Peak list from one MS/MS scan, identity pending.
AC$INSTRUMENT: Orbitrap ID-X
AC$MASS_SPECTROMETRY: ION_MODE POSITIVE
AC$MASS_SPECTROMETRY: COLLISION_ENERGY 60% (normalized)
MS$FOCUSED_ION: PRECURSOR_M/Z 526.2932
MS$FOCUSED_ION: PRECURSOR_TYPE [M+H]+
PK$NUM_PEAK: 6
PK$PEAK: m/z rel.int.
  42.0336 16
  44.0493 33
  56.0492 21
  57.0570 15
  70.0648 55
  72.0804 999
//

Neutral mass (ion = [M+H]+): 526.2932 - 1.0073 = 525.2859 Da.
Formula: C30H35N7O2, +1.3 ppm, RDBE 17 (one of 86 candidates at 5 ppm).
Going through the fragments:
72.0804 C4H10N+, loss of C26H26N6O2
70.0648 C4H8N+, loss of C26H28N6O2
44.0493 C2H6N+, loss of C28H30N6O2
Observed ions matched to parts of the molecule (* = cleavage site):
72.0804 *CCN(C)C
70.0648 *CCN(C)C
Which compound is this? Almonertinib, C30H35N7O2, SMILES C=CC(=O)Nc1cc(Nc2nccc(-c3cn(C4CC4)c4ccccc34)n2)c(OC)cc1N(C)CCN(C)C.
